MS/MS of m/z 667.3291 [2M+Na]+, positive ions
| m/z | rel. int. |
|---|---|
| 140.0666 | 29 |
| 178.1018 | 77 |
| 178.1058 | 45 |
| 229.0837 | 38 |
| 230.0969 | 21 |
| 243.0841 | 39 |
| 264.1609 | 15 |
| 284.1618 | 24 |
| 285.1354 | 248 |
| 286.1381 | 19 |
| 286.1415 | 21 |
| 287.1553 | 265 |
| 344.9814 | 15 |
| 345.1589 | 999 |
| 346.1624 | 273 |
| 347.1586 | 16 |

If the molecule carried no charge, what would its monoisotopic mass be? 322.1693
MolecularFormula: C17H23FN2O3
Which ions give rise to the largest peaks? 345.1589 C17H23FN2NaO3+; 287.1553 C17H20FN2O+; 178.1018 C11H13FN+
Can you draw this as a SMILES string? CCCN(CC(=O)O)C1CCCN(c2ccc(F)cc2C)C1=O
Instrument: Bruker timsTOF Pro 2
Which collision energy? 60 eV
CCS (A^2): 241.0
